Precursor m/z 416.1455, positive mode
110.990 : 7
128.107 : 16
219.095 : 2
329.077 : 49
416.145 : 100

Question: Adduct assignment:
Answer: [M+H]+
Question: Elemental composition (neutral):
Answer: C21H25N3O2S2
Question: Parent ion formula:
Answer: C21H26N3O2S2+
Question: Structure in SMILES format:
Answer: CCc1ccc2nc(N(CCCN3CCOCC3)C(=O)c3cccs3)sc2c1
Question: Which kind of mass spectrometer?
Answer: Orbitrap ID-X
Question: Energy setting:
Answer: NCE 20
